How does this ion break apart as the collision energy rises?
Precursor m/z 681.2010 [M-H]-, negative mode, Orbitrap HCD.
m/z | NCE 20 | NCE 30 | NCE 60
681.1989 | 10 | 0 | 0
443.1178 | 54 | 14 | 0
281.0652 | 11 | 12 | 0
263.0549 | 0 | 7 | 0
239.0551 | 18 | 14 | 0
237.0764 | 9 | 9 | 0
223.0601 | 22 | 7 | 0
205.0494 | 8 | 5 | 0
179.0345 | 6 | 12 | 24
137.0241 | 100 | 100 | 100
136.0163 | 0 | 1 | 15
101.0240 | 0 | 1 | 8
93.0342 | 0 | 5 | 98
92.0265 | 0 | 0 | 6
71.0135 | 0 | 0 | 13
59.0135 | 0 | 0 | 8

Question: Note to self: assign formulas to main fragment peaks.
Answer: 443.1178 C19H23O12-; 281.0652 C13H13O7-; 239.0551 C11H11O6-; 223.0601 C11H11O5-; 179.0345 C9H7O4-; 137.0241 C7H5O3-; 136.0163 C7H4O3-; 93.0342 C6H5O-
Question: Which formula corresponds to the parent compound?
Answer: C31H38O17
Question: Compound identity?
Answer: Tenuifoliside A
Question: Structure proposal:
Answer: c1(OC)cc(C=CC(=O)OC2C(O)C(CO)OC2(CO)OC2OC(COC(=O)c3ccc(O)cc3)C(O)C(O)C2O)cc(OC)c1OC
Question: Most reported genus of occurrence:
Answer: Polygala
